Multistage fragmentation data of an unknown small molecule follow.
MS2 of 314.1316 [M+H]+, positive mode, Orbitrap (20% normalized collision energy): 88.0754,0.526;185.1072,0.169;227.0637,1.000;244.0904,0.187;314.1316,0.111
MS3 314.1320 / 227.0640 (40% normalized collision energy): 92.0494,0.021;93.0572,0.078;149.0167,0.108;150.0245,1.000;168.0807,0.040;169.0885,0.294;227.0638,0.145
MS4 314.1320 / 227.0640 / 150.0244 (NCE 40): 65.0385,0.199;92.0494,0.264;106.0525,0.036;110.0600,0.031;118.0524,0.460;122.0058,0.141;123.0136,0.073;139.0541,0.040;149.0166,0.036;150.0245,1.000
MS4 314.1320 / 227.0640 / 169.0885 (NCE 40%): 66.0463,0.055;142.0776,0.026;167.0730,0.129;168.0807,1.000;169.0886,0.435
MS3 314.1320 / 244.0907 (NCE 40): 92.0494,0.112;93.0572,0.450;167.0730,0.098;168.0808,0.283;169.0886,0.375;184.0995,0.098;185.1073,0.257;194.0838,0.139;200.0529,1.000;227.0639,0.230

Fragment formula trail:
C17H20N3OS+, minus C4H9NO gives C13H11N2S+, minus C6H5 gives C7H6N2S+
C17H20N3OS+, minus C4H9NO gives C13H11N2S+, minus CNS gives C12H11N+
C17H20N3OS+, minus C4H6O gives C13H14N3S+
1. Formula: C17H19N3OS
2. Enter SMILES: CC(C)C(=O)NC(=S)Nc1ccc(Nc2ccccc2)cc1
